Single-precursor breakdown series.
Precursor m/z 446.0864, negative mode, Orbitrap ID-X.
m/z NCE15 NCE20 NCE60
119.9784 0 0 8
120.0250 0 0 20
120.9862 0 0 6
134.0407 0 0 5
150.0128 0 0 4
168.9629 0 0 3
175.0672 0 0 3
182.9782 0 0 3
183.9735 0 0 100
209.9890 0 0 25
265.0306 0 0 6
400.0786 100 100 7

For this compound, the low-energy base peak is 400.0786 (C19H16ClFN5S-) and the high-energy base peak is 183.9735 (C6H3ClN3S-).
Give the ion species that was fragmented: [M+HCOO]-. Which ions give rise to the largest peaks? 400.0786 C19H16ClFN5S-; 183.9735 C6H3ClN3S-; 120.0250 C7H3FN-. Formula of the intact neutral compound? C19H17ClFN5S. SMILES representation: N#Cc1cc(CN2CCC(Nc3ncnc4sc(Cl)cc34)CC2)ccc1F.
